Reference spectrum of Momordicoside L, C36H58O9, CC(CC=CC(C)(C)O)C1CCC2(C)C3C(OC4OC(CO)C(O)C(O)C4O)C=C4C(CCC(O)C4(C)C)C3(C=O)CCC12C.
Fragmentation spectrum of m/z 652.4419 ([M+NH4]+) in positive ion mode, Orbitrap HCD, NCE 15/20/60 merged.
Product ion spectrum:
big peaks [above 30% of base peak]: 409.3472; 419.3313; 437.3418 | mid-size peaks [5-30%]: 81.0696; 95.0852; 105.0696; 107.0853; 109.1009; 119.0853; 121.1010; 133.1011; 145.1011; 203.1794; 309.2582; 391.3365; 455.3524
